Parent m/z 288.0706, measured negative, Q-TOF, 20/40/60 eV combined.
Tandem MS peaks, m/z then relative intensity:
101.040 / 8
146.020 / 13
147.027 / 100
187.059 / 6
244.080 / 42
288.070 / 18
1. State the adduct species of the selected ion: [M-H]-
2. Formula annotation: C15H15NO3S
3. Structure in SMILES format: Cc1c(C(=O)N2CCCC2C(=O)O)sc2ccccc12
4. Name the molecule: 1-(3-methyl-1-benzothiophene-2-carbonyl)pyrrolidine-2-carboxylic acid
